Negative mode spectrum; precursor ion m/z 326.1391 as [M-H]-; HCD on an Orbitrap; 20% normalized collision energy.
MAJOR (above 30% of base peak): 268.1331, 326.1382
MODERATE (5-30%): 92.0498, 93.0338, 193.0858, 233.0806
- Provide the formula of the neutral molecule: C19H21NO4
- Putative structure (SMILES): O=C(COc1ccccc1)Nc1cccc(OCC2CCCO2)c1
